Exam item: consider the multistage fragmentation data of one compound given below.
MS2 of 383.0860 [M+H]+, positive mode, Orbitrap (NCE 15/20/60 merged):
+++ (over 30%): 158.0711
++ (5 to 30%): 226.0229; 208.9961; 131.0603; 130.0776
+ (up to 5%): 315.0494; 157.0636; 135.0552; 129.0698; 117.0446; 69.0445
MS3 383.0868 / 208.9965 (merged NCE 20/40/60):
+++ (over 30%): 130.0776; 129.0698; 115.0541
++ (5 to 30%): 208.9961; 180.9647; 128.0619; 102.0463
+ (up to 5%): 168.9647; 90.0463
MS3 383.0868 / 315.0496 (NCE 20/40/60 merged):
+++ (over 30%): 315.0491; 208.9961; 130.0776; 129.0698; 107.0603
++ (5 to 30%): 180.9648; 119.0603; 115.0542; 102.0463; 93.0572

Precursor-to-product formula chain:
C19H20BrN4+, minus C9H10N4 gives C10H10Br+
C19H20BrN4+, minus C3H4N2 gives C16H16BrN2+
Formula: C19H19BrN4
Smiles: Brc1cccc(C2(CNC(c3cccnc3)c3ncc[nH]3)CC2)c1
